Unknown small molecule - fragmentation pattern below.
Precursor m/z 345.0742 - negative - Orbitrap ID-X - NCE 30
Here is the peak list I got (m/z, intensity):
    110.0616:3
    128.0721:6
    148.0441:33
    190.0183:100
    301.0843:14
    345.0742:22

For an [M-H]- ion, the uncharged species has mass 345.0742 + 1.0073 = 346.0815 Da.
53 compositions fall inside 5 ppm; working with C11H17F3N2O5S (+1.3 ppm; RDBE 3).
Peak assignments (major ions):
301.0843 C10H16F3N2O3S-, loss of carbon dioxide (CO2)
190.0183 C6H8NO4S-, loss of C5H8F3NO
148.0441 C5H10NO2S-, loss of C6H6F3NO3
128.0721 C6H10NO2-, loss of C5H6F3NO3S
110.0616 C6H8NO-, loss of C5H8F3NO4S
Cleavage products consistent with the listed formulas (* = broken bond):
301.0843 *C1CCCN(S(=O)(=O)N2CCC(O)(C(F)(F)F)C2)C1
190.0183 *S(=O)(=O)N1CCCC(C(=O)O)C1
148.0441 *C1CCCN(S(*)(=O)=O)C1
128.0721 *N1CCCC(C(=O)O)C1
ID: O=C(O)C1CCCN(S(=O)(=O)N2CCC(O)(C(F)(F)F)C2)C1  FORMULA: C11H17F3N2O5S
